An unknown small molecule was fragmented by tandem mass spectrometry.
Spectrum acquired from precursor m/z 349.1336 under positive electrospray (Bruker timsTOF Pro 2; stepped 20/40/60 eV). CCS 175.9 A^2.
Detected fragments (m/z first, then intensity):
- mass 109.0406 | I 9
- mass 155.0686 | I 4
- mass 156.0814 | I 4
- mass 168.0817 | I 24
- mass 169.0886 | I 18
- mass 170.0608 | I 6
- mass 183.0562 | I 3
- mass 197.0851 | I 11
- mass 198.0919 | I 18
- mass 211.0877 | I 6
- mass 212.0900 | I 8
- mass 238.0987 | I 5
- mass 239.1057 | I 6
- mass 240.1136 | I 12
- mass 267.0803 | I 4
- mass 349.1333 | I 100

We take [M+H]+, so the intact neutral weighs 349.1336 - 1.0073 = 348.1263 Da.
Formula: C16H20N4O3S, +2.0 ppm, RDBE 9 (one of 88 candidates at 10 ppm).
Peak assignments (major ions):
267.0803 C12H15N2O3S+, loss of C4H6N2
240.1136 C14H14N3O+, loss of C2H7NO2S
238.0987 C14H12N3O+, loss of C2H9NO2S
211.0877 C13H11N2O+, loss of C3H10N2O2S
183.0562 C11H7N2O+, loss of C5H14N2O2S
109.0406 C5H5N2O+, loss of C11H16N2O2S
Formula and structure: C16H20N4O3S; CN(C)S(=O)(=O)c1ccc2c(c1)N(C(=O)c1ccnn1C)CCC2
